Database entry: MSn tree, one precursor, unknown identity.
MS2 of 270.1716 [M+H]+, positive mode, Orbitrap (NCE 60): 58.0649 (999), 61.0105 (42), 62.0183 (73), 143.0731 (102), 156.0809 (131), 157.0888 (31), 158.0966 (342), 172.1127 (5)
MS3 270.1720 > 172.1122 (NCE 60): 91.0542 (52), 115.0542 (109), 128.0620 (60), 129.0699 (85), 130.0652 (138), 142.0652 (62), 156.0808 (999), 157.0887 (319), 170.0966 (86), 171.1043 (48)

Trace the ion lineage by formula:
C15H20N5+ -(C3H6N4)-> C12H14N+
- What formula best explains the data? C15H19N5
- Identify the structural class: Indoles and derivatives / Tryptamines and derivatives
- Proper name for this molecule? rizatriptan
- Molecular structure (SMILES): CN(C)CCc1c[nH]c2ccc(Cn3cncn3)cc12
